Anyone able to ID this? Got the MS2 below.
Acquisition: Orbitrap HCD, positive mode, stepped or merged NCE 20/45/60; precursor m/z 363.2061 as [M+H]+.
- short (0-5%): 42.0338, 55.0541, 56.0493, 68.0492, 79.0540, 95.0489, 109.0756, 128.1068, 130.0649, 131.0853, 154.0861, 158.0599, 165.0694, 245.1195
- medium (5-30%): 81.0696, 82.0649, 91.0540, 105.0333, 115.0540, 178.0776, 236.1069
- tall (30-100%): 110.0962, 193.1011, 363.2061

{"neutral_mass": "362.1994", "precursor_ion": "C23H27N2O2+", "fragments": "236.1069 C16H14NO+, 193.1011 C15H13+, 178.0776 C14H10+, 115.0540 C9H7+, 110.0962 C7H12N+, 91.0540 C7H7+, 82.0649 C5H8N+, 81.0696 C6H9+", "diagnostic_ions": "91.0540 = benzyl/tropylium", "formula": "C23H26N2O2", "rdbe": "12", "class": "Organoheterocyclic compounds > Tetrahydroisoquinolines > 1-phenyltetrahydroisoquinolines", "groups": "tertiary amine, carbamate, benzene ring, piperidine", "smiles": "C1CN(C(=O)OC2CN3CCC2CC3)C(c2ccccc2)c2ccccc21", "name": "Solifenacin"}
